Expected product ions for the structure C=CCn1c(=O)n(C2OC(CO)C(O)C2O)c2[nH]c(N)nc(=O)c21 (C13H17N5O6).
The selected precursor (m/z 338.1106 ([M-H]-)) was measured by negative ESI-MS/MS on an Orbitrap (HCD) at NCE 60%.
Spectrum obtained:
96.0200 53
121.0152 72
121.0403 83
122.0230 168
123.0308 126
124.0148 182
149.0101 73
165.0288 219
166.0365 999
178.0366 67
194.0313 122
206.0676 57
